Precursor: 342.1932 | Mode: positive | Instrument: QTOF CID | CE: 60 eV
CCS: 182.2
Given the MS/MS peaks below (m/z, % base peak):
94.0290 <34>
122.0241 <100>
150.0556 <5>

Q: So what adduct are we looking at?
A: [M+H]+
Q: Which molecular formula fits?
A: C18H23N5O2
Q: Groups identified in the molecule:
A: amide; pyridine
Q: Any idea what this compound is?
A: 1-(6-ethoxypyridine-3-carbonyl)-4-(6-methylpyridazin-3-yl)-1,4-diazepane
Q: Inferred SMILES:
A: CCOc1ccc(C(=O)N2CCCN(c3ccc(C)nn3)CC2)cn1
